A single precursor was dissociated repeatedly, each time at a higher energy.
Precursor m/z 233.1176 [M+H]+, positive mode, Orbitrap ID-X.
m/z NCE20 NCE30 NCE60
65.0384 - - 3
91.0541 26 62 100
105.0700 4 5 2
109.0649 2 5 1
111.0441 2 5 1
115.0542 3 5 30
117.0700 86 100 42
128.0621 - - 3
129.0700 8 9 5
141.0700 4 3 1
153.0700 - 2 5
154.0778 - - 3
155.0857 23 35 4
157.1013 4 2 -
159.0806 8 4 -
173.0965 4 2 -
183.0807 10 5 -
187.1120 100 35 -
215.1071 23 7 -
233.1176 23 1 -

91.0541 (C7H7+) becomes the base peak at high energy, while 187.1120 (C13H15O+) holds that role at low energy.
Assign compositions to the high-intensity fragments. 215.1071 C14H15O2+; 187.1120 C13H15O+; 155.0857 C12H11+; 117.0700 C9H9+; 115.0542 C9H7+; 91.0541 C7H7+
Suggest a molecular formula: C14H16O3
Natural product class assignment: Shikimates and Phenylpropanoids > Styrylpyrones > Kavalactones and derivatives
Resolved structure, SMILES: COC1=CC(=O)OC(CCc2ccccc2)C1
Structure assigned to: Dihydrokavain
Occurrence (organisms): Piper methysticum, Piper majusculum
